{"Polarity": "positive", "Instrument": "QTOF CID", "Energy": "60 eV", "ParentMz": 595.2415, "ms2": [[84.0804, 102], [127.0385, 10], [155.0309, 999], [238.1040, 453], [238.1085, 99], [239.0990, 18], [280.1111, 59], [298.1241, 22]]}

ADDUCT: [2M+H]+
NEUTRAL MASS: 297.1176
FORMULA: C15H17F2NO3
DIAGNOSTIC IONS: 84.0804 = tetrahydropyridinium (piperidine type)
GROUPS: carboxylic acid, amide, benzene ring, piperidine
SMILES: O=C(O)CC1CCCCN1C(=O)c1ccc(C(F)F)cc1
NAME: 2-{1-[4-(difluoromethyl)benzoyl]piperidin-2-yl}acetic acid
